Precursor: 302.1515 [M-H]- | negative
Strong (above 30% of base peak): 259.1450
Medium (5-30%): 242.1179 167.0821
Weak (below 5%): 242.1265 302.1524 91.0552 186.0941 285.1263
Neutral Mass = 303.1583
Formula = C16H21N3O3
Groups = amide; urea; benzene ring
Smiles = N(C(N)=O)C(Cc1ccccc1)C(=O)NC1CC2CCC1O2
Instrument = Bruker timsTOF Pro 2
Collision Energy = 20 eV
Ccs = 175.8
